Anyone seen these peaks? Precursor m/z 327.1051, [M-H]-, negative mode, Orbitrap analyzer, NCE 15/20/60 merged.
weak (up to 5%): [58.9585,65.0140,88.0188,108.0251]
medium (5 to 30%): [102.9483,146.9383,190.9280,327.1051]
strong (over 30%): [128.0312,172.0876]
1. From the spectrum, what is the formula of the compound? C17H14F2N4O
2. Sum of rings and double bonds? 12
3. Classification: Pyrazoles
4. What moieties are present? urea; benzene ring; pyrazole; aryl fluoride
5. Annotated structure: Cc1cc(NC(=O)Nc2ccc(F)c(F)c2)n(-c2ccccc2)n1
